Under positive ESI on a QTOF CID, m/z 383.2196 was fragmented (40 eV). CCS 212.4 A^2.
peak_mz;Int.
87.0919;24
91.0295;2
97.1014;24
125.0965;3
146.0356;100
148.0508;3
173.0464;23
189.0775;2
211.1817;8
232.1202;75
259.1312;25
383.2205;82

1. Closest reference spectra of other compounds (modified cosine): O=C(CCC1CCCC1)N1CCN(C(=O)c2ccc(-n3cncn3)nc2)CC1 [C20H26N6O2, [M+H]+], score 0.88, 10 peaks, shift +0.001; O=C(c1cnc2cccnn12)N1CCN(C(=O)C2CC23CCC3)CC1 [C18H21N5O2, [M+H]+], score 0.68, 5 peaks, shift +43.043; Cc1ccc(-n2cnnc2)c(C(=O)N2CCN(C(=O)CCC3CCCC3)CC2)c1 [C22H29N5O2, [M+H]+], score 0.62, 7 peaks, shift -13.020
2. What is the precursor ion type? [M+H]+
3. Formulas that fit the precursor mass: C12H28ClFN10O (+0.8 ppm), C20H26N6O2 (+1.6 ppm), C18H36FO3PS (+4.3 ppm), C12H31ClN10S (-5.0 ppm), C19H33ClF2O3 (+9.7 ppm); 54 CHNOPSFCl formulas within 10 ppm
4. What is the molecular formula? C20H26N6O2
5. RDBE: 11
6. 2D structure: O=C(CC1CCCCC1)N1CCN(C(=O)c2ccc(-n3cncn3)nc2)CC1
